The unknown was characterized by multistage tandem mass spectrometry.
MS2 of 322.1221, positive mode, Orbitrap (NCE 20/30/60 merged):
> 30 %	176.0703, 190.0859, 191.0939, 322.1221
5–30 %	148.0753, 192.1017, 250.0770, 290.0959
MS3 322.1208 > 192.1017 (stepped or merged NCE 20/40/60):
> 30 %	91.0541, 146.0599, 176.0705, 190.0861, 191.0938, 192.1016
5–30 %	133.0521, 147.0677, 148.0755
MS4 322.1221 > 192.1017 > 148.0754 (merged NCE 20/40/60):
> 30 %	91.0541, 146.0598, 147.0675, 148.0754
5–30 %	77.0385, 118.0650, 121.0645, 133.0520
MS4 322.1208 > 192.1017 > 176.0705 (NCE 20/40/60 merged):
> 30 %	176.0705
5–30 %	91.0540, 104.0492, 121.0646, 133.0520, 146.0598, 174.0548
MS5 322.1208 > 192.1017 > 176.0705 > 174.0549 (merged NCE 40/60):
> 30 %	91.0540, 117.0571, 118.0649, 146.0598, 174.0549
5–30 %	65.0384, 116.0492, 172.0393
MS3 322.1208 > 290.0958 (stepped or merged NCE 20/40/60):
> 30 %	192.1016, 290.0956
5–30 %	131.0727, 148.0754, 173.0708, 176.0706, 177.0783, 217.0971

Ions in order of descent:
C15H20N3O3S+ -(C4H6N2OS)-> C11H14NO2+ -(C2H4O)-> C9H10NO+
C15H20N3O3S+ -(C4H6N2OS)-> C11H14NO2+ -(CH4)-> C10H10NO2+ -(H2)-> C10H8NO2+
C15H20N3O3S+ -(CH4O)-> C14H16N3O2S+
ADDUCT	[M+H]+
FORMULA	C15H19N3O3S
SMILES	COCc1nsc(N2CCc3cc(OC)c(OC)cc3C2)n1
